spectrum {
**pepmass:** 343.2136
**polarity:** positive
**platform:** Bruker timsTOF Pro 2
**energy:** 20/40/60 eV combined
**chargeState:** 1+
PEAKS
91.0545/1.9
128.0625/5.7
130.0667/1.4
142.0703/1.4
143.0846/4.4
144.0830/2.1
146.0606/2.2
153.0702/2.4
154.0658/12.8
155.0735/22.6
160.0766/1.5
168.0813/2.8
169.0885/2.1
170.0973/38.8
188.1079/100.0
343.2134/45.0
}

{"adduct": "[M+H]+", "formula": "C19H26N4O2", "smiles": "Cc1ccc(N2CCCC2)c(C(=O)N2CCC3C(C2)NC(=O)N3C)c1"}
